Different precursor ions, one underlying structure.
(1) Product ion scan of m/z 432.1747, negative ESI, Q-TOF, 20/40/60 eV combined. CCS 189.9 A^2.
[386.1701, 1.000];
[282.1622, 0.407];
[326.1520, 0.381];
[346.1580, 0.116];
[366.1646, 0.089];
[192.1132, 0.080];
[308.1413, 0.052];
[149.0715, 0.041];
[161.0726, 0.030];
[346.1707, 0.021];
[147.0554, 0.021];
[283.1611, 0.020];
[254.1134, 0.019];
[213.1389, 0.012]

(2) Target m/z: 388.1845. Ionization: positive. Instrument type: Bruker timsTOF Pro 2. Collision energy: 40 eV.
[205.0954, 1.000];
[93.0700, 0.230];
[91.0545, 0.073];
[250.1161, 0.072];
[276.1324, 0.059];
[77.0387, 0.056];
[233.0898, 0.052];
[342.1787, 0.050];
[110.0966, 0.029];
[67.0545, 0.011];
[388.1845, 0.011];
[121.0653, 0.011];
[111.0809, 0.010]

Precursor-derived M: 387.1765 from 432.1747 as [M+HCOO]-; 387.1772 from 388.1845 as [M+H]+.
Q: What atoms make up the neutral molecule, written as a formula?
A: C18H24F3N3O3
Q: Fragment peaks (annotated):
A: from the [M+HCOO]- precursor, 386.1701 C18H23F3N3O3-; 192.1132 C10H14N3O-; 161.0726 C9H9N2O-; 149.0715 C8H9N2O-
Q: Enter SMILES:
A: Cc1nn(CC(F)(F)F)c(C)c1C(C)C(=O)NC1CC2CC(C(=O)O)CC21
